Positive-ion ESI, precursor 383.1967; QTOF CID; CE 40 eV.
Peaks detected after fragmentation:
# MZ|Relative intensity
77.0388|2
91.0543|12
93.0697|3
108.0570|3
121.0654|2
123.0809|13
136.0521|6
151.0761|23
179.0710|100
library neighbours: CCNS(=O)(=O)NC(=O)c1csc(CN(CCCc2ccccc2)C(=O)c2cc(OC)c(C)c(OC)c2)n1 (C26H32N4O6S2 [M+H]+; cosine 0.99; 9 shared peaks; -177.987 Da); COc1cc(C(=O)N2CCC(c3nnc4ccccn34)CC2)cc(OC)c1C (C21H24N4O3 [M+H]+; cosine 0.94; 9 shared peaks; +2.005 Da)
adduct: [M+H]+
formula: C22H26N2O4
precursor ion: C22H27N2O4+
groups: amide, methoxy, benzene ring, piperidine
smiles: O(C)c1cc(C(=O)N2CCC(C(=O)Nc3ccccc3)CC2)cc(OC)c1C
name: 1-(3,5-dimethoxy-4-methylbenzoyl)-N-phenylpiperidine-4-carboxamide
